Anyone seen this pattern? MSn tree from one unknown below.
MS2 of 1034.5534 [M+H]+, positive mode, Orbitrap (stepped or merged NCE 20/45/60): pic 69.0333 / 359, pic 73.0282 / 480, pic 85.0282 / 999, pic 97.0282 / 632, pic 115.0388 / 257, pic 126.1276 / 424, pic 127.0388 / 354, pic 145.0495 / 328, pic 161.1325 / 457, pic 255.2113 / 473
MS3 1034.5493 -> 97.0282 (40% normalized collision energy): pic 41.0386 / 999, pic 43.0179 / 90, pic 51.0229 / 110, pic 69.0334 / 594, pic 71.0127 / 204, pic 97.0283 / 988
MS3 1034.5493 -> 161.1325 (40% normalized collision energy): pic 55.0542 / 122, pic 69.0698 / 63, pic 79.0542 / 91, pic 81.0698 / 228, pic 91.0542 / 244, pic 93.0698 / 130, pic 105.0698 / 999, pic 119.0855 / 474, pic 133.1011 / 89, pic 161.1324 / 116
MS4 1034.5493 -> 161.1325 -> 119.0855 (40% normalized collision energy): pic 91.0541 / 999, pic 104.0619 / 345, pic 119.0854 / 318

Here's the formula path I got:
C50H84NO21+ -(C45H79NO19)-> C5H5O2+
Empirical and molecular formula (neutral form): C50H83NO21
Molecular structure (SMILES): C1OC(OC2C(O)C(CO)OC(OC3C(CO)OC(OC4CCC5(C)C(CCC6C5CCC5(C)C6CC6OC7(CCC(C)CN7)C(C)C65)C4)C(O)C3O)C2OC2OC(CO)C(O)C(O)C2O)C(O)C(O)C1O
Name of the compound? Tomatine
